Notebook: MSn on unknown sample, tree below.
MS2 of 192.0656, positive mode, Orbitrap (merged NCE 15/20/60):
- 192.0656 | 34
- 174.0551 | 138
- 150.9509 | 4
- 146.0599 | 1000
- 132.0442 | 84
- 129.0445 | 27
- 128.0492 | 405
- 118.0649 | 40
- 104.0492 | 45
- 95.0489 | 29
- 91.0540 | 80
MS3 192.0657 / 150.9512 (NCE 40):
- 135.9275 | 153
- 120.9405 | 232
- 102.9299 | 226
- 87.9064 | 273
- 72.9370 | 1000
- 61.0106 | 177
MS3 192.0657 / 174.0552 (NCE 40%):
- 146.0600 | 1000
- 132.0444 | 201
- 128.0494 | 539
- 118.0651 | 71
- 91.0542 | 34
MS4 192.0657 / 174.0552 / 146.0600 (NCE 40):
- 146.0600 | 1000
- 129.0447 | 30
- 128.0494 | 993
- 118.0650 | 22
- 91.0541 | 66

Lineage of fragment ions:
C10H10NO3+, minus H2O gives C10H8NO2+, minus CO gives C9H8NO+
{"adduct": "[M+H]+", "formula": "C10H9NO3", "smiles": "O=C(O)CC1C(=O)Nc2ccccc21", "name": "Oxindole-3-acetic acid"}
